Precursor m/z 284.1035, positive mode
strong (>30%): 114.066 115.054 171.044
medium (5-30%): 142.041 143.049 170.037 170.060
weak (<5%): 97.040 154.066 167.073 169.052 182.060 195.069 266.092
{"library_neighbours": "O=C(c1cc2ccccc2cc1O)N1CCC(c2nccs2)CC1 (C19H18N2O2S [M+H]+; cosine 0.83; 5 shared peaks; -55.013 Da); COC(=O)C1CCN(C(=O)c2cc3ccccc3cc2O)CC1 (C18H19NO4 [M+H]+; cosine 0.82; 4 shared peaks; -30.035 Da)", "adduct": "[M+H]+", "neutral_mass": "283.0957", "formula": "C15H13N3O3", "smiles": "CNC(=O)Cc1noc(-c2cc3ccccc3cc2O)n1", "instrument": "Bruker timsTOF Pro 2", "collision_energy": "40 eV", "ccs": "162.7"}
